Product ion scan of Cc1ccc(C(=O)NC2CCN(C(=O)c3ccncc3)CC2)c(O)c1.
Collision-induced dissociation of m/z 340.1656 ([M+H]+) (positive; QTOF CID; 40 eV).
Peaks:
80.050|112;94.066|21;99.092|21;106.029|37;107.050|31;108.045|30;135.045|438;135.093|55;163.087|22;189.102|65;206.129|999
